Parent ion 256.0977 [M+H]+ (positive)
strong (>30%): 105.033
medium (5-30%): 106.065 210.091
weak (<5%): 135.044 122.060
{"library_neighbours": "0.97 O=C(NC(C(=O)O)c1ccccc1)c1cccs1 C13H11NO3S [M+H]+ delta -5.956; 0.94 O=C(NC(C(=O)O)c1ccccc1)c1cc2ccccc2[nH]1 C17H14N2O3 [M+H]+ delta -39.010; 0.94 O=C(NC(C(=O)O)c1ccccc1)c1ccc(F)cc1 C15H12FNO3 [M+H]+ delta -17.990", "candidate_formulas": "C8H19ClN3O2P (+0.3 ppm), C6H15FN5O3P (+3.0 ppm), C15H13NO3 (+3.5 ppm); 9 CHNOPSFCl formulas within 5 ppm", "formula": "C15H13NO3", "precursor_ion": "C15H14NO3+", "neutral_losses": "CH2O2 (formic acid (or H2O + CO)) to 210.091", "class": "Benzene and substituted derivatives / Benzoic acids and derivatives", "smiles": "O=C(NC(C(=O)O)c1ccccc1)c1ccccc1", "instrument": "Orbitrap ID-X", "collision_energy": "20% (normalized)"}
